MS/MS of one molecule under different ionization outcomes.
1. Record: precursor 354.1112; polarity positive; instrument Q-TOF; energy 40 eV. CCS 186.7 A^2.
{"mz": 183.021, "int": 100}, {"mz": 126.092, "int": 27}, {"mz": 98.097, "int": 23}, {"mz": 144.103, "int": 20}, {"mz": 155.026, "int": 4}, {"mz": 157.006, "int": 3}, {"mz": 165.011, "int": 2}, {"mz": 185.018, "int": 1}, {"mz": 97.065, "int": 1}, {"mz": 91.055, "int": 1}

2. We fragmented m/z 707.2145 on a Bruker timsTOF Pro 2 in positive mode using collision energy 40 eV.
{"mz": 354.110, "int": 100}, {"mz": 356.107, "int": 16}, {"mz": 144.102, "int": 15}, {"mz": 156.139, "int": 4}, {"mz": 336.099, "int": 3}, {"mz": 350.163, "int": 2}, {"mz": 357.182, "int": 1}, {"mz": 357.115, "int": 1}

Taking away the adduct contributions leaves 353.1039 from 354.1112 as [M+H]+, 353.1036 from 707.2145 as [2M+H]+.
Formula: C17H20ClNO5
Fragments: from the [M+H]+ precursor, 183.021 C9H8ClO2+, 155.026 C8H8ClO+, 144.103 C7H14NO2+, 126.092 C7H12NO+, 98.097 C6H12N+
Smiles: CC1CCC(C(=O)O)CN1C(=O)Cc1cc(Cl)c2c(c1)OCCO2
